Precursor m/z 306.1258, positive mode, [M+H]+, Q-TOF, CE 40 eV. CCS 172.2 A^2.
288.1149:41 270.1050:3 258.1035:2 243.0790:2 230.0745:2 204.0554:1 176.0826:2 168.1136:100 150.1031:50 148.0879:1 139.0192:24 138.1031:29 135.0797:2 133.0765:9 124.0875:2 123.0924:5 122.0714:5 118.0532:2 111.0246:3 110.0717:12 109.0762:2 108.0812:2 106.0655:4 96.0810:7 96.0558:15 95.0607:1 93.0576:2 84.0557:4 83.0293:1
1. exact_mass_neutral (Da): 305.1176
2. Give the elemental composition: C15H16FN3O3
3. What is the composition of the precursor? C15H17FN3O3+
4. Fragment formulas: 288.1149 C15H15FN3O2+, 168.1136 C8H14N3O+, 150.1031 C8H12N3+
5. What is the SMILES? O=C(Nc1cc(C2CCOCC2)[nH]n1)c1cc(F)ccc1O
6. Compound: 5-fluoro-2-hydroxy-N-[5-(oxan-4-yl)-1H-pyrazol-3-yl]benzamide
